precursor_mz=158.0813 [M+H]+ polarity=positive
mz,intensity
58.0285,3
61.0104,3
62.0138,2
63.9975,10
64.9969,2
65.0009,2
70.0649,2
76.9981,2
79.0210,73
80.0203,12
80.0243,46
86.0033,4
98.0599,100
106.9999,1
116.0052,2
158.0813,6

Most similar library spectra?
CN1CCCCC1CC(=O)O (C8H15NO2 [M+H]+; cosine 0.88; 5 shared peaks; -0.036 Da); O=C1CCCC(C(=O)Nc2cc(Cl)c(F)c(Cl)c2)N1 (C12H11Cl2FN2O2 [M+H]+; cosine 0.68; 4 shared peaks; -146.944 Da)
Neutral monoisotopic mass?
157.0739
Candidate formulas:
C7H11NO3 (+0.8 ppm)
Elemental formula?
C7H11NO3
Can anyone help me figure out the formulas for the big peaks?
98.0599 C5H8NO+; 58.0285 C2H4NO+
How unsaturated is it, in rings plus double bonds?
3
Structure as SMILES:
CN1C(=O)CCC1CC(=O)O
MS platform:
Orbitrap ID-X
Energy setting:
30% (normalized)
